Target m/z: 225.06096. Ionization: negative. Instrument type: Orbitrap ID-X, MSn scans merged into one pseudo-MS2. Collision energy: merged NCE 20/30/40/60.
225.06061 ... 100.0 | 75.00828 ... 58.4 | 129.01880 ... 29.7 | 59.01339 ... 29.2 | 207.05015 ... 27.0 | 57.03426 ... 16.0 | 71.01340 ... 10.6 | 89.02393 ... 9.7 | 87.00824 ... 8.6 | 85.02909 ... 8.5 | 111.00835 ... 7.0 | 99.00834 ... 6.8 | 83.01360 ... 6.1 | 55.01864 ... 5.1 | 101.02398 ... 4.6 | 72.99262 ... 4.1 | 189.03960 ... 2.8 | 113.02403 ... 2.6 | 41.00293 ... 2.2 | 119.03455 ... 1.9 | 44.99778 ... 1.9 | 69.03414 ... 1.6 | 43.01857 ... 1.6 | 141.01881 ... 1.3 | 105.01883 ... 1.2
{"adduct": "[M-H]-", "neutral_mass": "226.0689", "candidate_formulas": "C8H13ClF2N2O (-0.9 ppm), C6H9F3N4O2 (+2.1 ppm), C7H14O8 (-2.8 ppm), C10H17Cl2F (-4.0 ppm), C11H12ClFN2 (+4.1 ppm); 8 CHNOPSFCl formulas within 5 ppm", "formula": "C7H14O8", "diagnostic_ions": "59.01339 = acetate or sugar cross-ring ion", "class": "Organic oxygen compounds > Organooxygen compounds > Carbohydrates and carbohydrate conjugates", "smiles": "O=C(O)C(O)C(O)C(O)C(O)C(O)CO", "name": "Glucoheptonic acid"}
